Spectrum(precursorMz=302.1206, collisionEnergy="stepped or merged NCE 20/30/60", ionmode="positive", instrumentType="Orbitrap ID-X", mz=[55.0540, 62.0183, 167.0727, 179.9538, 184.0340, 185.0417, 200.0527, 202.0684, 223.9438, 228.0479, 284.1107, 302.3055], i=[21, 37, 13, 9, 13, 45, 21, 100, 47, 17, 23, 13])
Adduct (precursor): [M+H]+
m/z 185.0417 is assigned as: C12H9S+
Write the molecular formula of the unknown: C17H19NO2S
Structure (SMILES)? O=C(CC1CC1)NCC(O)c1ccc(-c2cccs2)cc1
